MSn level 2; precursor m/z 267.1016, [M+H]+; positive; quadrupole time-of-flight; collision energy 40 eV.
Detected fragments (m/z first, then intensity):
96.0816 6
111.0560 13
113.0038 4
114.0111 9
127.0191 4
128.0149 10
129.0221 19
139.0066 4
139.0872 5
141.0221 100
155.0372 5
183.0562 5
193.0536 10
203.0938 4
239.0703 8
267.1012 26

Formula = C12H15ClN4O
Groups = aniline nitrogen, urea, pyridine, piperidine, aryl chloride
Smiles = CN1C(=O)NC2CN(c3ccncc3Cl)CCC21
Name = (3aR,7aS)-5-(3-chloropyridin-4-yl)-1-methyl-octahydro-1H-imidazo[4,5-c]pyridin-2-one
